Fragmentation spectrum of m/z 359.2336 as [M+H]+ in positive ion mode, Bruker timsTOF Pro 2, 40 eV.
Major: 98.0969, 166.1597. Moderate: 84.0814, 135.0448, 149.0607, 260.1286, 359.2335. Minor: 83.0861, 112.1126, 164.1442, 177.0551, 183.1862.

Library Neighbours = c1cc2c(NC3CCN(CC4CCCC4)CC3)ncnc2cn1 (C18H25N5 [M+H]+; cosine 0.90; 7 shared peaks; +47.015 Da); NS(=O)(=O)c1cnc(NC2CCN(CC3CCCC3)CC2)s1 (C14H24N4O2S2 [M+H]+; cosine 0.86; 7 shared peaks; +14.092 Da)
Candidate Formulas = C21H30N2O3 (+1.9 ppm), C16H31ClN6O (+4.3 ppm), C14H27FN8O2 (+6.2 ppm), C17H26N8O (+9.4 ppm); 29 CHNOPSFCl formulas within 10 ppm
Formula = C21H30N2O3
Rdbe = 8
Groups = amide; tertiary amine; benzene ring; piperidine
Smiles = O=C(CCc1cccc2c1OCO2)NC1CCN(CC2CCCC2)CC1
